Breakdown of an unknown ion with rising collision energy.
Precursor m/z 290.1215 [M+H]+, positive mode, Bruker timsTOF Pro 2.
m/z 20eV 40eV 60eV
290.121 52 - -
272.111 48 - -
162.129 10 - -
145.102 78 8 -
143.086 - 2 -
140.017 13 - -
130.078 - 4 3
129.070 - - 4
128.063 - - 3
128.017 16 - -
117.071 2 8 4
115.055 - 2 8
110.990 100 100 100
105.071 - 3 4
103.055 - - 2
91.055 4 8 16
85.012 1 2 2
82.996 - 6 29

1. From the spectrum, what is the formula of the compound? C16H19NO2S
2. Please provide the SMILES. CC(CO)(CNC(=O)c1ccsc1)Cc1ccccc1
3. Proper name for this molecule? N-(2-benzyl-3-hydroxy-2-methylpropyl)thiophene-3-carboxamide
